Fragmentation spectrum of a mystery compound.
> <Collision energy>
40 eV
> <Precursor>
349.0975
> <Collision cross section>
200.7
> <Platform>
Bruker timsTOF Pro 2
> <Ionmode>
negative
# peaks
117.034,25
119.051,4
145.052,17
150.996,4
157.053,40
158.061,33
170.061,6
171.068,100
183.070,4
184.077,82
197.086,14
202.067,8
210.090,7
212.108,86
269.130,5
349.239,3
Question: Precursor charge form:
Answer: [M-H]-
Question: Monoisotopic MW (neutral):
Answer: 350.1033
Question: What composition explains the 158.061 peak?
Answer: C10H8NO-
Question: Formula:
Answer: C17H19ClN2O4
Question: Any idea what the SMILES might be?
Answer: CNC(=O)C1CCC(C(=O)O)N(Cc2c(Cl)oc3ccccc23)C1
